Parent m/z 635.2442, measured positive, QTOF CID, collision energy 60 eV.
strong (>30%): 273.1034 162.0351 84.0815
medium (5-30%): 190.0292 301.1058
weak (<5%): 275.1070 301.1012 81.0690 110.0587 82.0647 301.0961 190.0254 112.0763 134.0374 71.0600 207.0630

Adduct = [2M+H]+
Neutral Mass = 317.1176
Precursor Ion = C32H33F2N6O6+
Fragments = 273.1034 C15H14FN2O2+; 162.0351 C9H5FNO+; 84.0815 C5H10N+
Diagnostic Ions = 84.0815 = tetrahydropyridinium (piperidine type)
Formula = C16H16FN3O3
Rdbe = 10
Groups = amide, benzene ring, piperidine, aryl fluoride
Smiles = NC(=O)C1CCN(C(=O)c2cc(-c3cccc(F)c3)no2)CC1
